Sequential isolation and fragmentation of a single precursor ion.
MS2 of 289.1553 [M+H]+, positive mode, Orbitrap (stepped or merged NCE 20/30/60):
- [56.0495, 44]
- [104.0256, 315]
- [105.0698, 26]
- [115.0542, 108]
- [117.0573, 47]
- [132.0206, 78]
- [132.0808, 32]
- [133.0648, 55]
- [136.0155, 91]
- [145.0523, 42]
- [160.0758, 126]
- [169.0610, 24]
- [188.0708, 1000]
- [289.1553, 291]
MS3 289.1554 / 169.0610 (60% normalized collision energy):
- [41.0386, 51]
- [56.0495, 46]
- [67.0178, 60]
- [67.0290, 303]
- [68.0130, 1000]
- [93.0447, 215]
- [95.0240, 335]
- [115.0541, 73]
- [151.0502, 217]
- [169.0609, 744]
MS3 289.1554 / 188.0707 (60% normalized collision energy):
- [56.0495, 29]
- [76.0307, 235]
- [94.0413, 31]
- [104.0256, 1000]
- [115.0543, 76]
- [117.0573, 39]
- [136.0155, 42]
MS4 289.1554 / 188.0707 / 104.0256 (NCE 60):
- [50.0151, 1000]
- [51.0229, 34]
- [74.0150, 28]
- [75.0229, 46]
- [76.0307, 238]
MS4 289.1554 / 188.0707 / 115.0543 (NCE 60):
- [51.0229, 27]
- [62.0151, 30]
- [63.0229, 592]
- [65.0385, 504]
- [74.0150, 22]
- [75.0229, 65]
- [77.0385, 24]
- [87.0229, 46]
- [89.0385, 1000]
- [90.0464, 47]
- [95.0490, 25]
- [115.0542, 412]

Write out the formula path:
C16H21N2O3+, minus C5H11NO gives C11H10NO2+, minus C4H6NO gives C7H4O+
Question: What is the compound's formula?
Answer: C16H20N2O3
Question: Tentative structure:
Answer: N1(C(=O)c2ccc(C(=O)NC3CC3)cc2)CCC(OC)C1
